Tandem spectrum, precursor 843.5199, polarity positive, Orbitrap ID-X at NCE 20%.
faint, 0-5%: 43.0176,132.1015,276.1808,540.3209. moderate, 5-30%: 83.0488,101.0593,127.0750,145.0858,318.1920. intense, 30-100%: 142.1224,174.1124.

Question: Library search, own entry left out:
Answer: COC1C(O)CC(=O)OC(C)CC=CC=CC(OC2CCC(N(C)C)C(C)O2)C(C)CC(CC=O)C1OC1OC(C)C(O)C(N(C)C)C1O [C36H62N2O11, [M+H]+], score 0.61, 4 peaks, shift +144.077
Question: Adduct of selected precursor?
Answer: [M+H]+
Question: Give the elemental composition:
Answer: C43H74N2O14
Question: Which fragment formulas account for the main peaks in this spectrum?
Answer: 174.1124 C8H16NO3+; 145.0858 C7H13O3+; 142.1224 C8H16NO+; 127.0750 C7H11O2+; 101.0593 C5H9O2+
Question: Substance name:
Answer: Spiramycin
Question: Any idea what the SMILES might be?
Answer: COC1C(O)CC(=O)OC(C)CC=CC=CC(OC2CCC(N(C)C)C(C)O2)C(C)CC(CC=O)C1OC1OC(C)C(OC2CC(C)(O)C(O)C(C)O2)C(N(C)C)C1O
